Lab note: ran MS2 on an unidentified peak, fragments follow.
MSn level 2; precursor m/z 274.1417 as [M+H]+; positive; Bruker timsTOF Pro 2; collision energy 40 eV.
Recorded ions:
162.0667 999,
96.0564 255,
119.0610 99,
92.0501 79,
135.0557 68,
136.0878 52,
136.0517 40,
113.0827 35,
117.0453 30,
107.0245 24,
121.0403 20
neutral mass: 273.1338
precursor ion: C12H16N7O+
fragments: 162.0667 C8H8N3O+; 119.0610 C7H7N2+; 96.0564 C4H6N3+
formula: C12H15N7O
rdbe: 9
groups: urea
smiles: CC(NC(=O)Nc1ccc(C2CC2)nn1)c1nc[nH]n1
name: 1-(6-cyclopropylpyridazin-3-yl)-3-[1-(1H-1,2,4-triazol-3-yl)ethyl]urea
